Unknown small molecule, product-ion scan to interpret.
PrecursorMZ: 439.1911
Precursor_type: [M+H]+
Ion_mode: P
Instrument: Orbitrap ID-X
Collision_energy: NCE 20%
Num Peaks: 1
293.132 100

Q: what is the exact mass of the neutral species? 438.1838
Precursor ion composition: C22H27N6O2S+
Exercise: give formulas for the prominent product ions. 293.132 C15H21N2O2S+
Assignment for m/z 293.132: C15H21N2O2S+
What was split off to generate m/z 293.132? C7H6N4
State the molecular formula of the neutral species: C22H26N6O2S
Q: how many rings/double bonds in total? 13
What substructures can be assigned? tertiary amine; sulfonamide; benzene ring; piperazine
Molecular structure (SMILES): c1cc(S(=O)(=O)N2CCN(Cc3nnnn3-c3ccccc3)CC2)cc2c1CCCC2
